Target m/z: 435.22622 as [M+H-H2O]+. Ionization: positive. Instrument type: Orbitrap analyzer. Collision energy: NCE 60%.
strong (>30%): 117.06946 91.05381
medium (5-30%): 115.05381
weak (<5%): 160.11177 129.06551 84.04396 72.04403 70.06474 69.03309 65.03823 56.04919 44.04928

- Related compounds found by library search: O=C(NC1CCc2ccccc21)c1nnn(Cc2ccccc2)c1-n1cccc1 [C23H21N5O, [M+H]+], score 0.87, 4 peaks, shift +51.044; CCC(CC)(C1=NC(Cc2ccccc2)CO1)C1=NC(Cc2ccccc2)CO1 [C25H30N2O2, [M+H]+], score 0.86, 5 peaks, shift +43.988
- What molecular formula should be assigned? C26H32N2O5
- Diagnostic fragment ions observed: 91.05381 = benzyl/tropylium
- What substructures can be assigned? carboxylic acid, ester, amide, secondary amine, benzene ring
- SMILES: CCOC(=O)C(CCc1ccccc1)NC(C)C(=O)N(CC(=O)O)C1Cc2ccccc2C1
- Identify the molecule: Delapril
